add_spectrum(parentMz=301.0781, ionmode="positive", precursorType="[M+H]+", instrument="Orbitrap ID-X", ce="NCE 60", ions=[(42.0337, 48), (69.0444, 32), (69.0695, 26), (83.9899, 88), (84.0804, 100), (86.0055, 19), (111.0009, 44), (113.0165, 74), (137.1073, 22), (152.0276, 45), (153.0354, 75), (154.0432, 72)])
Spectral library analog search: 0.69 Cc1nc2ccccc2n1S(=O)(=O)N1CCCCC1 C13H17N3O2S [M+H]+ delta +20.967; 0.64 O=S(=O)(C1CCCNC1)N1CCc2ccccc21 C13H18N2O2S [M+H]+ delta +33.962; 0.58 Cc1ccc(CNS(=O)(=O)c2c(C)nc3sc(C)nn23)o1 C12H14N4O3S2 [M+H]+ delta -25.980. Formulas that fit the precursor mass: C16H10F2N2O2 (-0.7 ppm), C8H14F2N4O4S (+1.5 ppm), C11H16N4O2S2 (-2.1 ppm), C12H22Cl2O2S (-3.1 ppm), C11H10F6N2O (+3.6 ppm); 32 CHNOPSFCl formulas within 5 ppm. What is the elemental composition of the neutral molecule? C11H16N4O2S2. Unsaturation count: 6. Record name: 1-({2,6-DIMETHYLIMIDAZO[2,1-B][1,3,4]THIADIAZOL-5-YL}SULFONYL)PIPERIDINE. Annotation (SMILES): Cc1nn2c(S(=O)(=O)N3CCCCC3)c(C)nc2s1.
